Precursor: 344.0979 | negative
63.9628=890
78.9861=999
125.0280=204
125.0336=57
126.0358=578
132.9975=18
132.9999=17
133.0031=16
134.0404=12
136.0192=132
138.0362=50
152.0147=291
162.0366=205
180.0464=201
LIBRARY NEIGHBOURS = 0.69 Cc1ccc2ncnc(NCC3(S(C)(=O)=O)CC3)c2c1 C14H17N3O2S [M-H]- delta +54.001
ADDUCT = [M-H]-
FORMULA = C15H20FNO5S
FRAGMENTS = 180.0464 C9H7FNO2-; 162.0366 C9H5FNO-; 126.0358 C6H5FNO-; 78.9861 CH3O2S-; 63.9628 O2S-
SMILES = CS(=O)(=O)CCC(=O)Nc1cc(F)ccc1OCC1CCCO1
NAME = N-{5-fluoro-2-[(oxolan-2-yl)methoxy]phenyl}-3-methanesulfonylpropanamide
INSTRUMENT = Bruker timsTOF Pro 2
COLLISION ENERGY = 60 eV
CCS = 177.0
